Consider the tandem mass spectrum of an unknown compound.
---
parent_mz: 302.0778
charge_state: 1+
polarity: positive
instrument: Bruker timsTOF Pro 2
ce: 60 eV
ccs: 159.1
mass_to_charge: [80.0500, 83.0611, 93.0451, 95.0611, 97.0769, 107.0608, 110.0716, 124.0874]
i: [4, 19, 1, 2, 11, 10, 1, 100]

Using [M+H]+, the arithmetic 302.0778 - 1.0073 gives 301.0705 Da for M.
Elemental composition C12H13F2N3O2S (+2.9 ppm, RDBE 7), picked from 46 formulas within 10 ppm.
Going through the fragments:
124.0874 C6H10N3+, loss of C6H4F2O2S
107.0608 C6H7N2+, loss of C6H7F2NO2S
97.0769 C5H9N2+, loss of C7H5F2NO2S
80.0500 C5H6N+, loss of C7H8F2N2O2S
Fragment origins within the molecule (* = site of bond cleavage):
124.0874 *Nc1c(C)c(C)nn1C
107.0608 *c1c(C)c(C)nn1C
Identified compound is 2,3-difluoro-N-(1,3,4-trimethyl-1H-pyrazol-5-yl)benzene-1-sulfonamide; C12H13F2N3O2S; Cc1nn(C)c(NS(=O)(=O)c2cccc(F)c2F)c1C
